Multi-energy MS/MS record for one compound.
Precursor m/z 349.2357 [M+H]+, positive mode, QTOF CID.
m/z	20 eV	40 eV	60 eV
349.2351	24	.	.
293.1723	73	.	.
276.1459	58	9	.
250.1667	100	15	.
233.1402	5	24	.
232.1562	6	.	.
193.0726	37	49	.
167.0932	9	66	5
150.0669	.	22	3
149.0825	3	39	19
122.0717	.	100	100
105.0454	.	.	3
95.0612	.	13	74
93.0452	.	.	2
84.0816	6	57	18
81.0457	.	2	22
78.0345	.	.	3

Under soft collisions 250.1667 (C12H20N5O+) leads; under hard collisions 122.0717 (C6H8N3+) leads.
fragments: 293.1723 C13H21N6O2+; 276.1459 C13H18N5O2+; 250.1667 C12H20N5O+; 233.1402 C12H17N4O+; 167.0932 C7H11N4O+; 150.0669 C7H8N3O+; 149.0825 C7H9N4+; 122.0717 C6H8N3+
formula: C17H28N6O2
smiles: CNc1nc(C)cc(C(=O)NC2CCN(C(=O)NC(C)(C)C)CC2)n1
